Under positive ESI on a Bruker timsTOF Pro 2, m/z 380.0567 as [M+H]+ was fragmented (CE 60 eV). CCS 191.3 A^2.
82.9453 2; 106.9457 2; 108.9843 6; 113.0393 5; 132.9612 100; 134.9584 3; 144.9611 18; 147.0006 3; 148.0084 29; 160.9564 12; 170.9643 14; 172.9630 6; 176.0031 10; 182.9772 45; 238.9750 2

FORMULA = C17H15Cl2N3O3
GROUPS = amide, alcohol, benzene ring, aryl chloride
SMILES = O=C(c1ccc(Oc2cccc(Cl)c2Cl)nn1)N1CC(O)(C2CC2)C1
